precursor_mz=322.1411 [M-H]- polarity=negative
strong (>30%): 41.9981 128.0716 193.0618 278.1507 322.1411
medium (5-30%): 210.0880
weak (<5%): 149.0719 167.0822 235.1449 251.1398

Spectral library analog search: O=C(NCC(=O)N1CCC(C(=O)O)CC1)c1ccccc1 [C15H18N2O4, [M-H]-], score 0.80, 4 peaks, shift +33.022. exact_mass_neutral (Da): 323.1481. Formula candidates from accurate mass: C15H21N3O5 (+0.8 ppm), C16H25N3S2 (-1.9 ppm), C10H22ClF4N5 (-5.0 ppm), C16H22FN3OS (+5.0 ppm); 19 CHNOPSFCl formulas within 5 ppm. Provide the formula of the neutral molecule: C15H21N3O5. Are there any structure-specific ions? 41.9981 = cyanate. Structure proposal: CC1(C(=O)O)CCN(C(=O)C2CCC3(CC2)NC(=O)NC3=O)C1. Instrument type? Orbitrap ID-X. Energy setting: stepped or merged NCE 20/30/60.
